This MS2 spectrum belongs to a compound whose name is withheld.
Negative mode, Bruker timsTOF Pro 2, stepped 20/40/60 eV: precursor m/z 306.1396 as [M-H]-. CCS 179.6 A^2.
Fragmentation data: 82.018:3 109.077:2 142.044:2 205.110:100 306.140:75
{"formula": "C14H21N5OS", "groups": "amide, pyrazole", "smiles": "Cc1nn(C)c(C)c1CCC(=O)Nc1nnc(C(C)C)s1"}
